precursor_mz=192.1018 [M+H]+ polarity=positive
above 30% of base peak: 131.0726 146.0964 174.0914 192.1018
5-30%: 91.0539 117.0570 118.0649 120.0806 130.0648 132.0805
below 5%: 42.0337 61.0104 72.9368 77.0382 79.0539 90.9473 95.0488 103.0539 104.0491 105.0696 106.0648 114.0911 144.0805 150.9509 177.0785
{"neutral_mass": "191.0946", "formula": "C11H13NO2", "rdbe": "6", "smiles": "CN1CC(C(=O)O)Cc2ccccc21", "instrument": "Orbitrap ID-X", "collision_energy": "NCE 20/30/60 merged"}
